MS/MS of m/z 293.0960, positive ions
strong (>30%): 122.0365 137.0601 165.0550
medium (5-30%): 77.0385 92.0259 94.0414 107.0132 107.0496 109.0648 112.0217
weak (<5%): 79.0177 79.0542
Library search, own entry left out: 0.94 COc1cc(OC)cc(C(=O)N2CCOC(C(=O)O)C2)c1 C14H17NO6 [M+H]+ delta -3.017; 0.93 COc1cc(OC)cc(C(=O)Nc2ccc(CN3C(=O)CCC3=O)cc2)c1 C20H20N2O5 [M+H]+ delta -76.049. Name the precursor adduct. [M+H]+. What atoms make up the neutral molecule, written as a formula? C14H16N2O3S. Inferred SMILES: COc1cc(OC)cc(C(=O)NCc2nc(C)cs2)c1. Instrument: Bruker timsTOF Pro 2. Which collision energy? 40 eV. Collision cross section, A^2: 170.7.
